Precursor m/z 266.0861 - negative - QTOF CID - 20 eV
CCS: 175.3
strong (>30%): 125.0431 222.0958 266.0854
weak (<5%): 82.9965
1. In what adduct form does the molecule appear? [M-H]-
2. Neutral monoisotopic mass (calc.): 267.0929
3. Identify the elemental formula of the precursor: C13H16NO3S-
4. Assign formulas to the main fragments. 222.0958 C12H16NOS-; 125.0431 C7H9S-
5. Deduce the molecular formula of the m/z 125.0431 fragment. C7H9S-
6. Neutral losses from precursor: CO2 (carbon dioxide) to 222.0958
7. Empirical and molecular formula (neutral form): C13H17NO3S
8. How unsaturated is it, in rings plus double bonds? 6
9. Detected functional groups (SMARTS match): carboxylic acid, amide, pyrrolidine, thiophene
10. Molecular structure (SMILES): CC(C)c1ccsc1C(=O)N1CCC(C(=O)O)C1
